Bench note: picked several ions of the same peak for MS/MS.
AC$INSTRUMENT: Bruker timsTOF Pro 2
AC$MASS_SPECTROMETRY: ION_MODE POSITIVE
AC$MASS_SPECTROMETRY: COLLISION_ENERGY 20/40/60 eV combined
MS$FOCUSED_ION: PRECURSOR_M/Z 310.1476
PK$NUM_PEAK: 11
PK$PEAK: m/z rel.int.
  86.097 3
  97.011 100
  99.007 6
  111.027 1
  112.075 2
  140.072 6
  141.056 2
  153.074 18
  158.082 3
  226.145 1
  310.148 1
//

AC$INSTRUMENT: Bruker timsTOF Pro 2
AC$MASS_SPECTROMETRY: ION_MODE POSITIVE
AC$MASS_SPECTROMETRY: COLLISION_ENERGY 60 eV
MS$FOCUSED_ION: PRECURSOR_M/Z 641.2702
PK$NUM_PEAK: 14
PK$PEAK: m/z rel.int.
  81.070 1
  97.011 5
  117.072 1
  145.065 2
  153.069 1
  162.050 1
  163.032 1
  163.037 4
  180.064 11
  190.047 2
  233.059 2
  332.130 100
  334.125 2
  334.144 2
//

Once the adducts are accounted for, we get 309.1403 from 310.1476 as [M+H]+; 309.1405 from 641.2702 as [2M+Na]+.
What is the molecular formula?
C16H23NO3S
Fragment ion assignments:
from the [2M+Na]+ precursor, 332.130 C16H23NNaO3S+; 180.064 C7H11NNaO3+; 163.037 C7H8NaO3+; 97.011 C5H5S+
Structure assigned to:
rac-(1R,3S)-3-{[3-methyl-1-(thiophen-2-yl)butyl]carbamoyl}cyclopentane-1-carboxylic acid
Q: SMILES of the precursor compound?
CC(C)CC(NC(=O)C1CCC(C(=O)O)C1)c1cccs1
